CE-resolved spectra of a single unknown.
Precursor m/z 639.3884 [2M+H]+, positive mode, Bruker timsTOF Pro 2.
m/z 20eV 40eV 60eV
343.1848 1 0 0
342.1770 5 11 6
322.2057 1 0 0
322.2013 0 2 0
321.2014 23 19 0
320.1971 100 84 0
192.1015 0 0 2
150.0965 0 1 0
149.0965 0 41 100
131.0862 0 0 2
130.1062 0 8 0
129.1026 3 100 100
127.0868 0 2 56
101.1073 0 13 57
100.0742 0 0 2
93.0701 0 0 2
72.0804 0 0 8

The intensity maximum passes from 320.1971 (C17H26N3O3+) at low energy to 129.1026 (C6H13N2O+) at high energy.
Major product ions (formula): 320.1971 C17H26N3O3+, 149.0965 C10H13O+, 129.1026 C6H13N2O+, 127.0868 C6H11N2O+, 101.1073 C5H13N2+
Determine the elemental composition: C17H25N3O3
Which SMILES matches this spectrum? Cc1cc(CCNC(=O)N2CC(=O)N(C)C(C)C2)cc(C)c1O
